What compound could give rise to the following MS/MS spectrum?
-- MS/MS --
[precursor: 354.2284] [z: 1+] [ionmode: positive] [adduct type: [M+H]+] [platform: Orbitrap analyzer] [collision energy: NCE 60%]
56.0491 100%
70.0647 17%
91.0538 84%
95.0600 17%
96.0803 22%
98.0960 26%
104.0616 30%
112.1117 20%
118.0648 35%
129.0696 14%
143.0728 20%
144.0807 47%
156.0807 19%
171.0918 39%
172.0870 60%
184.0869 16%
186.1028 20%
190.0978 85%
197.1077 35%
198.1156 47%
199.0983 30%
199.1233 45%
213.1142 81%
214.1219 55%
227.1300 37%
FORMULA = C20H27N5O
GROUPS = amide, tertiary amine, benzene ring, piperidine
SMILES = CC1CCCCN1C(=O)CN1CCn2c(Cc3ccccc3)nnc2C1
